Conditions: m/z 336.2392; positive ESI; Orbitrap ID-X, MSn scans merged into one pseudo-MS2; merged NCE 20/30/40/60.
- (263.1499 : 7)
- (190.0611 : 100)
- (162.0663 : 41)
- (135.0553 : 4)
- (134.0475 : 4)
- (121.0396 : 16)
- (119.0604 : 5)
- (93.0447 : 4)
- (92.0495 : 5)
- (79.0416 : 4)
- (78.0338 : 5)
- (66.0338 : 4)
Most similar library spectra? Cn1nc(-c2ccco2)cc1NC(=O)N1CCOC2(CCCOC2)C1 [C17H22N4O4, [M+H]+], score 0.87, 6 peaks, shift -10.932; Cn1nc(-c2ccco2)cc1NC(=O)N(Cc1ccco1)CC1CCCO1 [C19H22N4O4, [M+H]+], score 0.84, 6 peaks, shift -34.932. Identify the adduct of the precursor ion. [M+H]+. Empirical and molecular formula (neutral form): C17H29N5O2. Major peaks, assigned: 263.1499 C13H19N4O2+, 190.0611 C9H8N3O2+, 162.0663 C8H8N3O+, 119.0604 C7H7N2+, 66.0338 C4H4N+. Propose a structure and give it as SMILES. CCN(CC)C(=O)Nc1cc(NC(=O)N(CC)CC)c(C)nc1C.
